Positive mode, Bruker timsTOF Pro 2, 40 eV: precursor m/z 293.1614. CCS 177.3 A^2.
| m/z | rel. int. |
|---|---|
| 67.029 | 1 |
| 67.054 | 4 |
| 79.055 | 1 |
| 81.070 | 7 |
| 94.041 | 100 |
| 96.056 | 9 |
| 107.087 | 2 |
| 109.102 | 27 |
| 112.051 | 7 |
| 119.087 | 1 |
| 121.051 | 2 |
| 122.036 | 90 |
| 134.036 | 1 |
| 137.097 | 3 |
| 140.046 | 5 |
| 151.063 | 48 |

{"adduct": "[M+H]+", "precursor_ion": "C14H21N4O3+", "formula": "C14H20N4O3", "groups": "carboxylic acid, amide, aniline nitrogen", "smiles": "Nc1nccnc1C(=O)NCC(C(=O)O)C1CCCCC1"}
